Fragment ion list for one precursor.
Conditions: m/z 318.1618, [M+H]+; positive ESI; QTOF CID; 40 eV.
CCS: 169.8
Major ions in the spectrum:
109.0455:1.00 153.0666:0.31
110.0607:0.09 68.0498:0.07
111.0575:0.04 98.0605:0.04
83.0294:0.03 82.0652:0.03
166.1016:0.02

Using [M+H]+, the arithmetic 318.1618 - 1.0073 gives 317.1545 Da for M.
Candidates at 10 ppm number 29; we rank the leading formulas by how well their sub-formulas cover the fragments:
C10H20FN9S -0.4 ppm, 100%
C17H20FN3O2 +1.8 ppm, 100%
C14H21F2N3O3 -1.8 ppm, 100%
C15H25FNO3P -3.4 ppm, 100%
C14H24FN3O2S -8.8 ppm, 100%
Candidates C17H20FN3O2 and C10H20FN9S share identical fragment coverage; final call C17H20FN3O2 (+1.8 ppm, RDBE 9).
Subformula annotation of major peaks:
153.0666 C7H9N2O2+, loss of C10H12FN
109.0455 C7H6F+, loss of C10H15N3O2; fluorobenzyl
98.0605 C5H8NO+, loss of C12H13FN2O
82.0652 C5H8N+, loss of C12H13FN2O2
68.0498 C4H6N+, loss of C13H15FN2O2
What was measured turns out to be Cc1noc(C)c1CNC(=O)N(Cc1cccc(F)c1)C1CC1, i.e. C17H20FN3O2.
